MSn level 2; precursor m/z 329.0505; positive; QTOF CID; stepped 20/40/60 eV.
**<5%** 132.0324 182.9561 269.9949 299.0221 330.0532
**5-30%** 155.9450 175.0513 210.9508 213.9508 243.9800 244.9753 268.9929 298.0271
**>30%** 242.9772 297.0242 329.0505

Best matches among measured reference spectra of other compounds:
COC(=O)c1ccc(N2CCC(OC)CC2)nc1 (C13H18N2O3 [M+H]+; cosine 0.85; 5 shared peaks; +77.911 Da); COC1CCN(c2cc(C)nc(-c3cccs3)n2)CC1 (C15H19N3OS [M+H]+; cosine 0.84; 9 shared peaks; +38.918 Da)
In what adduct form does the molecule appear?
[M+H]+
What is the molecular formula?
C13H17BrN2O3
What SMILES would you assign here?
COC(=O)c1ccnc(N2CCC(OC)CC2)c1Br
Proper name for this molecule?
methyl 3-bromo-2-(4-methoxypiperidin-1-yl)pyridine-4-carboxylate
